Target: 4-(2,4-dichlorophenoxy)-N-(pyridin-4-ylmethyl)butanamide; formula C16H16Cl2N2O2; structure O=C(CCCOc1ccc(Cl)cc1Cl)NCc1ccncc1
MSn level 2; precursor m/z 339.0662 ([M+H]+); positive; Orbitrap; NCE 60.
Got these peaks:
69.0332|29; 80.0491|111; 92.0491|111; 93.0569|353; 106.0648|34; 107.0601|999; 108.0679|133; 109.0758|25; 120.0441|496; 135.0551|84; 150.0786|75; 177.1023|25
